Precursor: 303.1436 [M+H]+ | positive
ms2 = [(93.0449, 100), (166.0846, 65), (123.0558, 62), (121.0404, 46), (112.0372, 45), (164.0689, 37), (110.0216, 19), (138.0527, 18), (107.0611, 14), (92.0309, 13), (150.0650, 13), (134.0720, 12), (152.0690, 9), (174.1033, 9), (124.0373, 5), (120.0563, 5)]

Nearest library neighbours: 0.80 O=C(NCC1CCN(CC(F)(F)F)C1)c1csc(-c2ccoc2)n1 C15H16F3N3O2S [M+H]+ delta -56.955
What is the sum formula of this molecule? C13H17F3N4O
Major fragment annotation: 166.0846 C7H11F3N+; 123.0558 C6H7N2O+; 93.0449 C5H5N2+
Structural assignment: Cc1cnc(C(=O)NCC2CCN(CC(F)(F)F)C2)cn1
MS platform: Bruker timsTOF Pro 2
Energy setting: 40 eV
Collision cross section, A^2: 162.5
